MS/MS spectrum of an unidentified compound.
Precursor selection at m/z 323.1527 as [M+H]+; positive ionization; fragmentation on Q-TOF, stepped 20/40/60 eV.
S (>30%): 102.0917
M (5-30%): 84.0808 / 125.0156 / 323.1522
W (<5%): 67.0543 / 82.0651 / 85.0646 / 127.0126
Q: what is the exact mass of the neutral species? 322.1448. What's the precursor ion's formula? C17H24ClN2O2+. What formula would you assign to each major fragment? 125.0156 C7H6Cl+; 102.0917 C5H12NO+; 84.0808 C5H10N+. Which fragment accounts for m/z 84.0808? C5H10N+. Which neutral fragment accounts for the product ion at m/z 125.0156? C10H18N2O2. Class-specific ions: 125.0156 = chlorobenzyl. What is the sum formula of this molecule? C17H23ClN2O2. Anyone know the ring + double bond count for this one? 7. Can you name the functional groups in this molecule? alcohol; urea; benzene ring; pyrrolidine; aryl chloride. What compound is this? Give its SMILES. c1cc(Cl)cc(C2CCC(NC(=O)N3CCCC3CO)C2)c1.
